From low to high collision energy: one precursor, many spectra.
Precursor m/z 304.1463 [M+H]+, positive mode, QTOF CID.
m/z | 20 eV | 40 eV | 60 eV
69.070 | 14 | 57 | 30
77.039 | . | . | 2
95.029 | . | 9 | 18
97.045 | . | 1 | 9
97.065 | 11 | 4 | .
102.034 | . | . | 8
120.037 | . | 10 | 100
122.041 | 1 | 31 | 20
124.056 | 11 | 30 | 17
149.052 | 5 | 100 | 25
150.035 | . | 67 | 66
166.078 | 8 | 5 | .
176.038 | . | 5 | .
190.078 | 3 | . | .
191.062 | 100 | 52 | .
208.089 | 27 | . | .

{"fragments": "208.089 C10H11FN3O+; 191.062 C10H8FN2O+; 150.035 C8H5FNO+; 149.052 C8H6FN2+; 124.056 C7H7FN+; 122.041 C7H5FN+; 97.065 C6H9O+; 95.029 C6H4F+", "formula": "C16H18FN3O2", "smiles": "Cc1nc(C(NC(=O)C2CCCC2)c2ccccc2F)no1"}
